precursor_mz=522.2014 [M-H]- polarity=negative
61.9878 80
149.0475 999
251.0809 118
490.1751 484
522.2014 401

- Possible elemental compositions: C22H34ClF3N5O2P (-0.8 ppm), C31H29N3O5 (-3.9 ppm), C26H37NO6S2 (+4.7 ppm); 169 CHNOPSFCl formulas within 5 ppm
- Give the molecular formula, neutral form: C31H29N3O5
- Major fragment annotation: 490.1751 C30H24N3O4-, 251.0809 C15H11N2O2-, 149.0475 C8H7NO2-
- Can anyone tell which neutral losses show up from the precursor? CH4O (methanol) to 490.1751
- Annotation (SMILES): c1cc(O)c2c(c1)NC(c1ccc(OC)c(COc3ccc(NC(C)=O)cc3)c1)N(Cc1ccccc1)C2=O
- MS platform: Orbitrap ID-X
- Collision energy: 20% (normalized)
